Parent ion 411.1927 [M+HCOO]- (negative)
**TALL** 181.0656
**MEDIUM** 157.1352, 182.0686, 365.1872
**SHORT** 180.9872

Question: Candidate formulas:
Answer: C22H26N2O3 (+0.4 ppm), C14H27F5N2O3 (+0.9 ppm), C19H27FN2O4 (-2.7 ppm), C21H31ClO3 (-4.6 ppm), C10H23F5N8O (+8.2 ppm); 49 CHNOPSFCl formulas within 10 ppm
Question: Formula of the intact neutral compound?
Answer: C22H26N2O3
Question: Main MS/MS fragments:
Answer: 365.1872 C22H25N2O3-, 181.0656 C13H9O-, 157.1352 C8H17N2O-
Question: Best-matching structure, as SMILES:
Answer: CCN(CC(=O)NC(C)(C)C)C(=O)C1c2ccccc2Oc2ccccc21
Question: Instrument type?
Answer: Bruker timsTOF Pro 2
Question: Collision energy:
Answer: stepped 20/40/60 eV
Question: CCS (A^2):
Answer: 201.4
